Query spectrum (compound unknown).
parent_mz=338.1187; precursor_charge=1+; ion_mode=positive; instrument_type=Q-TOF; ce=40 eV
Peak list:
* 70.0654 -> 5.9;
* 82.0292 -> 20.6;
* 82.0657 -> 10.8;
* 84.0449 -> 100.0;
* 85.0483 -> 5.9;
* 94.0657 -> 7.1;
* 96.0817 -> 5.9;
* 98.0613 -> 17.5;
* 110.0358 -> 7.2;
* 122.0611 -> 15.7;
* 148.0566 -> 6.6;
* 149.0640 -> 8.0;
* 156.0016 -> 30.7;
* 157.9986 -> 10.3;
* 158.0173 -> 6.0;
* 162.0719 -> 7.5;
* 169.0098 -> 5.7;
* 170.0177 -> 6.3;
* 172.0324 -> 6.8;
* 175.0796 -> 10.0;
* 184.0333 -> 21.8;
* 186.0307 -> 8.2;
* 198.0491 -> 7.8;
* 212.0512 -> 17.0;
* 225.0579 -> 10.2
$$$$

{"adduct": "[M+H]+", "neutral_mass": "337.1106", "precursor_ion": "C15H18ClFN5O+", "fragments": "184.0333 C9H8ClFN+, 156.0016 C7H4ClFN+, 84.0449 C4H6NO+", "formula": "C15H17ClFN5O", "rdbe": "9", "groups": "amide; aniline nitrogen; benzene ring; piperazine; aryl fluoride; aryl chloride", "smiles": "CC1CN(c2ccc(Cl)c(F)c2)CCN1C(=O)c1cn(C)nn1"}
